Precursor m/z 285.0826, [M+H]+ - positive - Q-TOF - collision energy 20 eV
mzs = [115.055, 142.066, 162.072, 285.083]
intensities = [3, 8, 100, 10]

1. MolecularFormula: C11H13FN4O2S
2. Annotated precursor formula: C11H14FN4O2S+
3. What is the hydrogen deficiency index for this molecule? 7
4. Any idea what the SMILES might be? Cc1cccc(F)c1-n1cc(CNS(C)(=O)=O)nn1
5. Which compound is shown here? N-{[1-(2-fluoro-6-methylphenyl)-1H-1,2,3-triazol-4-yl]methyl}methanesulfonamide
